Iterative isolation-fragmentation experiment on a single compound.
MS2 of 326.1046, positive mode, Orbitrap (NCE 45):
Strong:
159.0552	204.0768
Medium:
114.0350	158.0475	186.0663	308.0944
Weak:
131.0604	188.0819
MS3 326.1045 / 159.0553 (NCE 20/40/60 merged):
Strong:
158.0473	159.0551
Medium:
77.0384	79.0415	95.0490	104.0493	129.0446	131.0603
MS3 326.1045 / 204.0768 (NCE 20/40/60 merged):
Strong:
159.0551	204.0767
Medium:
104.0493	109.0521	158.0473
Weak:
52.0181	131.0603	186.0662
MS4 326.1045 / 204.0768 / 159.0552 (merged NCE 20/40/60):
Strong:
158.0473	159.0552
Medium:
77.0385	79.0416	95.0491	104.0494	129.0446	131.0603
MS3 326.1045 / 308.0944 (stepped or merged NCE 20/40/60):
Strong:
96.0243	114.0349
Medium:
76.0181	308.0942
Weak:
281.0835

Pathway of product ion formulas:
C16H13FN5O2+, minus H2O gives C16H11FN5O+
Q: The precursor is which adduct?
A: [M+H]+
Q: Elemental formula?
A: C16H12FN5O2
Q: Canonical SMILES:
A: Cc1cc(Oc2cncnc2)cc(C(=O)Nc2ccc(F)cn2)n1
Q: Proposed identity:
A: Auglurant
